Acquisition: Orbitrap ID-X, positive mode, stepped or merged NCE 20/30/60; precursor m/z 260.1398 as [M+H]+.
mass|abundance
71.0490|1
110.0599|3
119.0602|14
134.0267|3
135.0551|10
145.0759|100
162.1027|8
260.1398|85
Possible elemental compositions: C7H17N9S (-0.9 ppm), C14H17N3O2 (+1.7 ppm), C9H20F3N3S (-1.9 ppm), C11H18FN3O3 (-2.7 ppm); 7 CHNOPSFCl formulas within 5 ppm. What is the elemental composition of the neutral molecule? C14H17N3O2. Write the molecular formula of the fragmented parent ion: C14H18N3O2+. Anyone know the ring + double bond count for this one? 8. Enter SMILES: Cc1cccc2nc(CNC(=O)C3CCOC3)cn12.
